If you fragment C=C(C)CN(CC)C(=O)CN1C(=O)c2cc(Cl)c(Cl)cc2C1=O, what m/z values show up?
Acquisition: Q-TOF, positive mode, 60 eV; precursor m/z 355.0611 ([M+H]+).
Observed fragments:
| m/z | rel. int. | ion |
|---|---|---|
| 84.081 | 12 | C5H10N+ |
| 108.984 | 16 | C6H2Cl+ |
| 144.961 | 54 | C6H3Cl2+ |
| 171.948 | 22 | C7H2Cl2O+ |
| 172.955 | 30 | C7H3Cl2O+ |
| 197.953 | 21 | C8H2Cl2NO+ |
| 200.951 | 100 | C8H3Cl2O2+ |
| 227.962 | 77 | C9H4Cl2NO2+ |
Ion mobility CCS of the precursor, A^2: 178.3
